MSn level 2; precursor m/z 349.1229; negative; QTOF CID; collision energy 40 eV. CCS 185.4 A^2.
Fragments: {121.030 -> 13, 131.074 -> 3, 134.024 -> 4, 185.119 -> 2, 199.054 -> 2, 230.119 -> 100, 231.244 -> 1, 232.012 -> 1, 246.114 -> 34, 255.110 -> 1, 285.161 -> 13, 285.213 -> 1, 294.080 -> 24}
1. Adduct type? [M-H]-
2. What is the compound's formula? C17H22N2O4S
3. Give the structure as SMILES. c1(C(=O)N2CCOCC2C2CC2)ccc(S(=O)(=O)NC2CC2)cc1
